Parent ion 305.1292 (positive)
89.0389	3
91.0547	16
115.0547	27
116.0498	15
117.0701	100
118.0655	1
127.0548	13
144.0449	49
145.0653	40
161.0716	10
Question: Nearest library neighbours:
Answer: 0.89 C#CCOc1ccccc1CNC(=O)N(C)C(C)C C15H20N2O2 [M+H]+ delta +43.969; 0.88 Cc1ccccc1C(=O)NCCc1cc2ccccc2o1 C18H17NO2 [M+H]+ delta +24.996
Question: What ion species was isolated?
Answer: [M+H]+
Question: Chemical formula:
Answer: C19H16N2O2
Question: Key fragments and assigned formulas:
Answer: 145.0653 C10H9O+; 144.0449 C9H6NO+; 117.0701 C9H9+
Question: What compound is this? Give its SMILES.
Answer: N#CCc1ccc(C(=O)NCCc2cc3ccccc3o2)cc1
Question: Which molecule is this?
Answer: N-[2-(1-benzofuran-2-yl)ethyl]-4-(cyanomethyl)benzamide
Question: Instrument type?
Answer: Bruker timsTOF Pro 2
Question: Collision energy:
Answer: 40 eV
Question: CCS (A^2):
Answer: 179.0
